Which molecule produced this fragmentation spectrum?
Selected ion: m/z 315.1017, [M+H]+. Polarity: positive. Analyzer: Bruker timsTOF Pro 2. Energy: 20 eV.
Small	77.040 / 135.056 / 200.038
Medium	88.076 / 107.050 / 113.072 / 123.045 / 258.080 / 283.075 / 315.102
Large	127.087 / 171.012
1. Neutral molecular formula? C13H18N2O5S
2. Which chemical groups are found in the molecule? lactam, methoxy, sulfonamide, benzene ring
3. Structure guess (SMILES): S(=O)(=O)(c1ccc(OC)cc1)N1CC(=O)N(CCOC)C1
